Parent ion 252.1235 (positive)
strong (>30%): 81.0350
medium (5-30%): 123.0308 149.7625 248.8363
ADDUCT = [M+H-CH3OH]+
FORMULA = C14H21NO5
FRAGMENTS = 123.0308 C6H5NO2+, 81.0350 C5H5O+
SMILES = C1(OC)CC(COC)N(C(=O)c2ccc(COC)o2)C1
NAME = (2S,4R)-4-methoxy-2-(methoxymethyl)-1-[5-(methoxymethyl)furan-2-carbonyl]pyrrolidine
INSTRUMENT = Bruker timsTOF Pro 2
COLLISION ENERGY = 60 eV
CCS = 153.1
